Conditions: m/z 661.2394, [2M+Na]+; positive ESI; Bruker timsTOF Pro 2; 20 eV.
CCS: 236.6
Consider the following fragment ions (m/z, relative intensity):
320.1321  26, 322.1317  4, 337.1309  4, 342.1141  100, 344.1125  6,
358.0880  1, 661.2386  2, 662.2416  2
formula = C17H21NO3S
fragments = 342.1141 C17H21NNaO3S+
